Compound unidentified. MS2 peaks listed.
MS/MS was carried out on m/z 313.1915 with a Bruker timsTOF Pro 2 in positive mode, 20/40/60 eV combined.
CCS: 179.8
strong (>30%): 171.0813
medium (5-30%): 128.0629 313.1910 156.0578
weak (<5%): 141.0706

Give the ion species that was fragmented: [M+H]+
Formula: C19H24N2O2
Contained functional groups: amide, methoxy, tertiary amine, benzene ring, piperidine
Structure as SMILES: c1cc2cc(CN3CCCC(C(=O)NC)C3)ccc2cc1OC
